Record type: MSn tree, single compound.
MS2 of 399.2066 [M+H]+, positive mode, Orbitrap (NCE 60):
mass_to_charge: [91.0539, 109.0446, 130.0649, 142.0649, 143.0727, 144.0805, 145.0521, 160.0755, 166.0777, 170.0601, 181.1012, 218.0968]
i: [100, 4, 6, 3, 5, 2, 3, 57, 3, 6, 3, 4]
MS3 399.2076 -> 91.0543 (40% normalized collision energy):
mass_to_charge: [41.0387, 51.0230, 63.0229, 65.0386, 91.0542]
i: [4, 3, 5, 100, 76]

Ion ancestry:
C26H27N2O2+ -(C19H20N2O2)-> C7H7+
Question: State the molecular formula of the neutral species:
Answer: C26H26N2O2
Question: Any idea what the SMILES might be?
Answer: COC(=O)C(Cc1c[nH]c2ccccc12)N(Cc1ccccc1)Cc1ccccc1
Question: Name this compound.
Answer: TRPM8 antagonist 2
